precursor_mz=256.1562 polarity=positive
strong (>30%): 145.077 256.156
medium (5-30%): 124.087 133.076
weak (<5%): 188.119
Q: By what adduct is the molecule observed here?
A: [M+H]+
Q: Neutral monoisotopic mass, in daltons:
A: 255.1484
Q: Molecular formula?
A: C14H17N5
Q: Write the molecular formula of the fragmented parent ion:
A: C14H18N5+
Q: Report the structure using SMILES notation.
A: Cn1c(CNCCn2cccn2)nc2ccccc21
Q: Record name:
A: [(1-methyl-1H-1,3-benzodiazol-2-yl)methyl][2-(1H-pyrazol-1-yl)ethyl]amine
Q: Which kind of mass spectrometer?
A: Bruker timsTOF Pro 2
Q: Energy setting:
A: 20 eV
Q: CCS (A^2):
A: 155.4
